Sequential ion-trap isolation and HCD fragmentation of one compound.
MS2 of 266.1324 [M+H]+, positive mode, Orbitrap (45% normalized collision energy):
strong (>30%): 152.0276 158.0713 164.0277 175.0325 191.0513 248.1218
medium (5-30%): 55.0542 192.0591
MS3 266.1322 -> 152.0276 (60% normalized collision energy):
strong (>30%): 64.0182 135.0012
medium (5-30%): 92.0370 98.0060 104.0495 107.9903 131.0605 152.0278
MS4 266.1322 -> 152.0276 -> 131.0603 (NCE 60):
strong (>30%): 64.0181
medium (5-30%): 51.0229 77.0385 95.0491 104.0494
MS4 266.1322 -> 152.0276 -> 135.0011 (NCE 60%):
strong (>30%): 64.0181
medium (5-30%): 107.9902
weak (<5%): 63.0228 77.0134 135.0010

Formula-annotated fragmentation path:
C13H20N3OS+ -(C7H14O)-> C6H6N3S+ -(H3N)-> C6H3N2S+
1. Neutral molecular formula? C13H19N3OS
2. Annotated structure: CC(C)(C)CC(O)CNc1ncnc2ccsc12
3. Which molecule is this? 4,4-dimethyl-1-({thieno[3,2-d]pyrimidin-4-yl}amino)pentan-2-ol
